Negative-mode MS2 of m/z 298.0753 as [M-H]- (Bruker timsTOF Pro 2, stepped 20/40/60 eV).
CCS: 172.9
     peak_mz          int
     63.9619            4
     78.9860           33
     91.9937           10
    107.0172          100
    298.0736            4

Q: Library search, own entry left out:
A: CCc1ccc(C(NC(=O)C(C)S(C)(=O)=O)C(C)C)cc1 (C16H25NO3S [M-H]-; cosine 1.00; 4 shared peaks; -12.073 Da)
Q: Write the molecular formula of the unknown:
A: C13H17NO5S
Q: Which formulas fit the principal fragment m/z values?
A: 107.0172 C3H7O2S-; 91.9937 C2H4O2S-; 78.9860 CH3O2S-; 63.9619 O2S-
Q: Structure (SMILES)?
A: CC(C(=O)NCc1ccc2c(c1)OCCO2)S(C)(=O)=O
